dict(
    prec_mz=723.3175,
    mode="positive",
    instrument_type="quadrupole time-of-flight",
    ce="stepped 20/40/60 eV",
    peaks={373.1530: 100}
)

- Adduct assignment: [2M+Na]+
- State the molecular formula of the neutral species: C21H22N2O3
- Assign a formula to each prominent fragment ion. 373.1530 C21H22N2NaO3+
